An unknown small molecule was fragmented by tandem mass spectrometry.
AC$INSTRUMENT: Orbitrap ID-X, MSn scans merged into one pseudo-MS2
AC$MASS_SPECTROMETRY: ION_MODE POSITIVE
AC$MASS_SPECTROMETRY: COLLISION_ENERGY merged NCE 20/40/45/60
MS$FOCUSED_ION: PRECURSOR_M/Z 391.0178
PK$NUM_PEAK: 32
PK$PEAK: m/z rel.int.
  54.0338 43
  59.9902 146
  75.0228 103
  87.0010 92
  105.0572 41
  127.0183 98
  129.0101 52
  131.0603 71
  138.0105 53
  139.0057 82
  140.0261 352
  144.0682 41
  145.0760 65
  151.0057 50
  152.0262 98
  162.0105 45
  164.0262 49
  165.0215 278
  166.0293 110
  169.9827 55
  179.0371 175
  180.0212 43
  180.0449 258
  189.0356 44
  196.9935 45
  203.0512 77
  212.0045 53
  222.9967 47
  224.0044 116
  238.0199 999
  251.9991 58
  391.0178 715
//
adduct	[M+H]+
formula	C17H12Cl2N4OS
smiles	O=C1CN2NC(=S)N(c3ccc(Cl)cc3)C2=CN1c1ccc(Cl)cc1
